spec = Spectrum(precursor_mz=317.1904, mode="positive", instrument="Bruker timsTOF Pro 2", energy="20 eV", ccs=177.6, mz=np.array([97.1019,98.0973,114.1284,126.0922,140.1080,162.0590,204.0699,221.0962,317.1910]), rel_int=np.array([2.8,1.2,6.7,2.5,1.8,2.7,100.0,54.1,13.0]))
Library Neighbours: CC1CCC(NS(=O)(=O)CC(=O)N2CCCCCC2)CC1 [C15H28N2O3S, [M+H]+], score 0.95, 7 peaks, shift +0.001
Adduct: [M+H]+
Neutral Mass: 316.1821
Formula: C15H28N2O3S
Fragments: 221.0962 C8H17N2O3S+; 204.0699 C8H14NO3S+; 114.1284 C7H16N+
Rdbe: 3
Smiles: CC1CCC(NS(=O)(=O)CC(=O)N2CCC(C)CC2)CC1
